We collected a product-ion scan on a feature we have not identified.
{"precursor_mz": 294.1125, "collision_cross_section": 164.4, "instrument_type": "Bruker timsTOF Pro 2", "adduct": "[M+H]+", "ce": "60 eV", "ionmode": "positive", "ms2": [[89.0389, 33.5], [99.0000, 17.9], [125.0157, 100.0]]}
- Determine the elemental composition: C13H16ClN5O
- Candidate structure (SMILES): Clc1cccc(Cn2nnnc2N2CCCOCC2)c1
